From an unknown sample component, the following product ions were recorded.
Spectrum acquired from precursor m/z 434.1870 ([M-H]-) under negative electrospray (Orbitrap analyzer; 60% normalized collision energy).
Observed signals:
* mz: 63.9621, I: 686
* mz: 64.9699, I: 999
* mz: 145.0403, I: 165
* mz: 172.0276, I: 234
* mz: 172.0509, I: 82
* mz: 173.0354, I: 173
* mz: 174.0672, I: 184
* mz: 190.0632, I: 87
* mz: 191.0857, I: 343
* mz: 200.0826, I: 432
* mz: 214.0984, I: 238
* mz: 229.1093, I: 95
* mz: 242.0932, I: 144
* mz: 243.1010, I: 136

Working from [M-H]-: M = 434.1870 + 1.0073 = 435.1943 Da.
71 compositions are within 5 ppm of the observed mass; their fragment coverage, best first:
C20H29N5O4S +0.6 ppm, 100%
C17H30FN5O5S -2.0 ppm, 84%
C11H31FN9O4PS +0.3 ppm, 82%
Fragment-based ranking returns C20H29N5O4S; error = +0.6 ppm, RDBE = 9.
Fragment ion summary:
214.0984 C12H12N3O-, loss of C8H16N2O3S
191.0857 C7H15N2O2S-, loss of C13H13N3O2
174.0672 C9H8N3O-, loss of C11H20N2O3S
64.9699 HO2S-, loss of C20H27N5O2
63.9621 O2S-, loss of C20H28N5O2
Likely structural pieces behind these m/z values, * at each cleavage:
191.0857 *S(=O)(=O)N1CCN(CCC)CC1
Solution: 1-({2-METHYL-5-[4-(PYRROLIDINE-1-CARBONYL)-1H-PYRAZOL-5-YL]FURAN-3-YL}SULFONYL)-4-PROPYLPIPERAZINE (C20H29N5O4S), SMILES CCCN1CCN(S(=O)(=O)c2cc(-c3[nH]ncc3C(=O)N3CCCC3)oc2C)CC1.
